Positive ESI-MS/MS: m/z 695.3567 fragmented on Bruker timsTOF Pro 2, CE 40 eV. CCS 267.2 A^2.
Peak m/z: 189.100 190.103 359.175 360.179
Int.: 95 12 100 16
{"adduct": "[2M+Na]+", "formula": "C21H24N2O2", "smiles": "c1(CN(CCOC)C(=O)C2CC23CCc2ccccc23)ccccn1"}
